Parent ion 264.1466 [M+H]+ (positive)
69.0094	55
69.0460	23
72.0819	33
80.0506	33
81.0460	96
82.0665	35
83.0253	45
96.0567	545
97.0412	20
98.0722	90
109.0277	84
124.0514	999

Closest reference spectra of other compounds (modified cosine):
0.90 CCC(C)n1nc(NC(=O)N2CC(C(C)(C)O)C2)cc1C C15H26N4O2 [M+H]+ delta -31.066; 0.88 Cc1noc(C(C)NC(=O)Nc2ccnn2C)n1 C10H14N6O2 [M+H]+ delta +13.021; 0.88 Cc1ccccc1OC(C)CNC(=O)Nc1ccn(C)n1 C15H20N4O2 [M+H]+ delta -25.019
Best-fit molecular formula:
C12H17N5O2
Identify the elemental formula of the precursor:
C12H18N5O2+
Q: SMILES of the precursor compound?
Cc1cc(NC(=O)Nc2c(C)noc2C(C)C)[nH]n1
Instrument:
Bruker timsTOF Pro 2
CE:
60 eV
CCS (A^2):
166.2
